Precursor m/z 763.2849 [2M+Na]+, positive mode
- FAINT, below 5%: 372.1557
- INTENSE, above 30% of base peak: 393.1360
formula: C19H22N4O2S
instrument: Bruker timsTOF Pro 2
collision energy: 20/40/60 eV combined
ccs: 257.7
